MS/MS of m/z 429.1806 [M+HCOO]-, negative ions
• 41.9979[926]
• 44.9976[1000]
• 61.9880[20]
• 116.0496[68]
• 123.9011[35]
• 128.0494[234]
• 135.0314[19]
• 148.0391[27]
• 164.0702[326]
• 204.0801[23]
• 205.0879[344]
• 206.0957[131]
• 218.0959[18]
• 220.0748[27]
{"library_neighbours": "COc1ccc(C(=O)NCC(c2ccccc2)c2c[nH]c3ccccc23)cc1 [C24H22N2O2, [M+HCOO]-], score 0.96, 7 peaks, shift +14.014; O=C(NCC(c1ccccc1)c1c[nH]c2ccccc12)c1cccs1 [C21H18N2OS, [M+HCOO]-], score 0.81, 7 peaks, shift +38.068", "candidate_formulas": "C18H29FN4S2 (+1.6 ppm), C15H22F2N8O2 (-2.6 ppm), C25H24N2O2 (-3.6 ppm); 41 CHNOPSFCl formulas within 5 ppm", "formula": "C25H24N2O2", "rdbe": "15", "smiles": "CCOc1ccc(C(=O)NCC(c2ccccc2)c2c[nH]c3ccccc23)cc1", "instrument": "Orbitrap ID-X", "collision_energy": "NCE 60"}
